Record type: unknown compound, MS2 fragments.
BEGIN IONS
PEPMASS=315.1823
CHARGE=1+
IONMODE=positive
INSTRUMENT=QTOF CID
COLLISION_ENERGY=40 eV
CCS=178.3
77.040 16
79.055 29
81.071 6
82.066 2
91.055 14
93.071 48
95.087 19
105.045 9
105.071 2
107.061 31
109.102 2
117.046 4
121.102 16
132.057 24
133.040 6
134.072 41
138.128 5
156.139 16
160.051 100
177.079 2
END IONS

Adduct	[M+H]+
Neutral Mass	314.1743
Fragments	160.051 C8H6N3O+; 156.139 C9H18NO+; 134.072 C7H8N3+; 132.057 C7H6N3+; 107.061 C6H7N2+; 95.087 C7H11+; 93.071 C7H9+; 79.055 C6H7+
Formula	C17H22N4O2
Rdbe	9
Smiles	c12ccccn1ncc2NC(=O)NCC1CCCC2(CCC2)O1
